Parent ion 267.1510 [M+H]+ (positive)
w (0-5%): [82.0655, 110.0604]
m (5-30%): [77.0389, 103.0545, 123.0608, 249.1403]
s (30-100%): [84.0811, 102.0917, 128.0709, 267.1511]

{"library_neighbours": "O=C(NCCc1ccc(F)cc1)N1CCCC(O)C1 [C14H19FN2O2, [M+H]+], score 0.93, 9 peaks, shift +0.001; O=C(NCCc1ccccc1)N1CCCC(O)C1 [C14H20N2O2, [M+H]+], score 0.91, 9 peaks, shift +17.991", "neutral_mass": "266.1431", "candidate_formulas": "C7H19FN8S (-0.1 ppm), C14H19FN2O2 (+2.5 ppm), C9H20ClFN6 (+5.7 ppm), C17H18N2O (+6.8 ppm); 12 CHNOPSFCl formulas within 10 ppm", "formula": "C14H19FN2O2", "fragments": "128.0709 C6H10NO2+; 102.0917 C5H12NO+; 84.0811 C5H10N+", "groups": "alcohol; urea; benzene ring; piperidine; aryl fluoride", "smiles": "O=C(NCCc1ccc(F)cc1)N1CCC(O)CC1", "name": "N-[2-(4-fluorophenyl)ethyl]-4-hydroxypiperidine-1-carboxamide", "instrument": "Bruker timsTOF Pro 2", "collision_energy": "20/40/60 eV combined", "ccs": "160.3"}
